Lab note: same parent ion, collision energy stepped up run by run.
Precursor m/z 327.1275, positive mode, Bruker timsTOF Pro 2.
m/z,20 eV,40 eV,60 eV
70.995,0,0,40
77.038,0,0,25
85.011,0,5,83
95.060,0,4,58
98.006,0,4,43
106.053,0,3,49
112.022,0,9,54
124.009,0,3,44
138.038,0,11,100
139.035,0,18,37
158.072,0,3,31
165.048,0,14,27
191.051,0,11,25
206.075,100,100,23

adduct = [M+H]+
fragments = 206.075 C10H12N3S+; 77.038 C6H5+
formula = C17H18N4OS
smiles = Cn1cc(-c2csc(C(C)(C)NC(=O)c3ccccc3)n2)cn1
